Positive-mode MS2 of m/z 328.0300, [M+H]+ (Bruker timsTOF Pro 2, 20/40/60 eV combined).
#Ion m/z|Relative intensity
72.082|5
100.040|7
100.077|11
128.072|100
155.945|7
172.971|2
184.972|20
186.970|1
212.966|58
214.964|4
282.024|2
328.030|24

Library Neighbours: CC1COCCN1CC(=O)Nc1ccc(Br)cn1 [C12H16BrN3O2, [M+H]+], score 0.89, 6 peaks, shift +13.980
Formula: C12H14BrN3O3
Rdbe: 7
Groups: lactone; amide; tertiary amine; pyridine; aryl bromide
Name: N-(5-bromopyridin-2-yl)-2-[methyl(2-oxooxolan-3-yl)amino]acetamide
Smiles: CN(CC(=O)Nc1ccc(Br)cn1)C1CCOC1=O
